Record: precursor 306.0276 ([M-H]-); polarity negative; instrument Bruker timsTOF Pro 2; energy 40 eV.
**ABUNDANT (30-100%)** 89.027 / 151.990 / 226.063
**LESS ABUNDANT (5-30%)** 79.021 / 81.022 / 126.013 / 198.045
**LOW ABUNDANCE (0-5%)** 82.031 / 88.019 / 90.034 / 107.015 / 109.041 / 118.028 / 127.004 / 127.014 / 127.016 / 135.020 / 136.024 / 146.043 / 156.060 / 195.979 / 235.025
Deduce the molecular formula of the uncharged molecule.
C13H10ClN3O4
Anyone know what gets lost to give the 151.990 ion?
C6H6N2O3
Give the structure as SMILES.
Cn1nc(C(=O)Nc2cc(C(=O)O)ccc2Cl)ccc1=O
Name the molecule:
4-chloro-3-(1-methyl-6-oxo-1,6-dihydropyridazine-3-amido)benzoic acid
